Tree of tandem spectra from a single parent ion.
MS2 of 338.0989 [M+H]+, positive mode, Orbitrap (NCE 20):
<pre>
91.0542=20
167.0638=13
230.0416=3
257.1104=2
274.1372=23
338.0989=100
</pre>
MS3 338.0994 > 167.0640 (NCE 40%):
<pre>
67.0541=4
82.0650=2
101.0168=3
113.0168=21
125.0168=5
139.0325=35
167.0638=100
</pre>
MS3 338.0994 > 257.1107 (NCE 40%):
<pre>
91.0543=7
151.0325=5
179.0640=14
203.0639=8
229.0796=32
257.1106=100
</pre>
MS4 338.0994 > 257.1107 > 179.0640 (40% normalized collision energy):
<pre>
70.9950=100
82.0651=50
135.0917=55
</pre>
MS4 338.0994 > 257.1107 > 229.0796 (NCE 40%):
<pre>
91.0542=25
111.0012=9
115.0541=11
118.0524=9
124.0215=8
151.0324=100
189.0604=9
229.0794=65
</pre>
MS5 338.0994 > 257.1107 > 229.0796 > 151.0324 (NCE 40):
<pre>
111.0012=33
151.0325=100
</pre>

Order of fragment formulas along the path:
C15H20N3O2S2+ -(C7H9NO2S)-> C8H11N2S+
Q: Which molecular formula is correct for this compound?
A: C15H19N3O2S2
Q: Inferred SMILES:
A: c1(CS(=O)(=O)NCC2CCCN2c2nccs2)ccccc1
